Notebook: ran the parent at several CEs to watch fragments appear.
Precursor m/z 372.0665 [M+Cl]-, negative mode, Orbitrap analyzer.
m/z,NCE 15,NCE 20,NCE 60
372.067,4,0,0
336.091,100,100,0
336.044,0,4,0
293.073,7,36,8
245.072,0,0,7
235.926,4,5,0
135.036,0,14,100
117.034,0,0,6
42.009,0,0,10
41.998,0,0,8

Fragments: 336.091 C17H11FN5O2-
Formula: C17H12FN5O2
Smiles: O=C(NCc1nnnn1-c1ccc(F)cc1)c1cc2ccccc2o1
